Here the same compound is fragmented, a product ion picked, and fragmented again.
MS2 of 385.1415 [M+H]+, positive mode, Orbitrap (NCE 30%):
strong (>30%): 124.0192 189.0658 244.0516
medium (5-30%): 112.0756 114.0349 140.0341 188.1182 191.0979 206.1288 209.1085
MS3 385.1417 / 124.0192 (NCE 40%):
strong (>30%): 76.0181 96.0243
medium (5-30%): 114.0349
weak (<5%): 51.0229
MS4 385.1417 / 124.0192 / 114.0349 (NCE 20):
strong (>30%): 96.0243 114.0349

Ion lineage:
C18H18FN6O3+, minus C12H15N5O2 gives C6H3FNO+
- Best-fit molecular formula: C18H17FN6O3
- Structure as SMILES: OC(=O)c1cncc(-n2cc(CCN(CC)C(=O)c3cncc(F)c3)nn2)c1
- Molecule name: 5-(4-{2-[N-ethyl-1-(5-fluoropyridin-3-yl)formamido]ethyl}-1H-1,2,3-triazol-1-yl)pyridine-3-carboxylic acid
